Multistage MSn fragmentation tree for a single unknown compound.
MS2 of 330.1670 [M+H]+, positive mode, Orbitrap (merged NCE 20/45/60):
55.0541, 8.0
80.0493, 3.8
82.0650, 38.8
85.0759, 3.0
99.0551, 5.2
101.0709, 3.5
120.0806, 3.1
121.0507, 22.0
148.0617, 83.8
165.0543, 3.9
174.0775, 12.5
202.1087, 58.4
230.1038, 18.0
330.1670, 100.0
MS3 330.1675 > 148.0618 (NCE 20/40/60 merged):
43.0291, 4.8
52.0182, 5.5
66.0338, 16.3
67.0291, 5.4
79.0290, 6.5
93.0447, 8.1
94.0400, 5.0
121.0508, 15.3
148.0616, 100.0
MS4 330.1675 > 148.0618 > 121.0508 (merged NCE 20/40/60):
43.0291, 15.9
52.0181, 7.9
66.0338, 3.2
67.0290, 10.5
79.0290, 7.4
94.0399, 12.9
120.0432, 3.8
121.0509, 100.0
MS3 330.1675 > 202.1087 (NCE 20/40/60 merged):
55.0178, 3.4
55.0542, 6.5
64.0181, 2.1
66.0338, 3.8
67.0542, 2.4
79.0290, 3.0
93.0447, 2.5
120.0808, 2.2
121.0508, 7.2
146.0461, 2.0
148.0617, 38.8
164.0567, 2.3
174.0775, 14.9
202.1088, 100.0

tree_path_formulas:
C15H20N7O2+ -(C9H14N2O2)-> C6H6N5+ -(CHN)-> C5H5N4+
C15H20N7O2+ -(C5H8N2O2)-> C10H12N5+
Provide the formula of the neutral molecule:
C15H19N7O2
Identify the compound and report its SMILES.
O=C1CN(C(=O)C2CCN(c3ccc4nncn4n3)CC2)CCN1
